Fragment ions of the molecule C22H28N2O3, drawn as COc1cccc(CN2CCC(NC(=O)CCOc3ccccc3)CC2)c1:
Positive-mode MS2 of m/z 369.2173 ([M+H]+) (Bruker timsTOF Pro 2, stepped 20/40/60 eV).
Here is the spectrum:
77.0389: 7
82.0655: 3
91.0546: 22
106.0414: 2
121.0654: 100
204.1388: 10
369.2179: 83
CCS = 189.8
